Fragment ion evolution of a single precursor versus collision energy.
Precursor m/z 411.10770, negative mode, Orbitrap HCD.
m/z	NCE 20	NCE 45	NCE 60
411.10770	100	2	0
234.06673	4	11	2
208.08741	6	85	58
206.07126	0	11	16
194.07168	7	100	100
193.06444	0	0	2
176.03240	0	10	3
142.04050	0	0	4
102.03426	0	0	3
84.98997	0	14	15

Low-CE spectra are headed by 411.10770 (C21H14F3N4O2-); high-CE spectra are headed by 194.07168 (C12H8N3-).
{"adduct": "[M-H]-", "fragments": "234.06673 C14H8N3O-; 208.08741 C13H10N3-; 206.07126 C13H8N3-; 194.07168 C12H8N3-; 84.98997 CF3O-", "formula": "C21H15F3N4O2", "smiles": "O=C(Cn1c(-c2ccccn2)nc2ccccc21)Nc1ccc(OC(F)(F)F)cc1"}
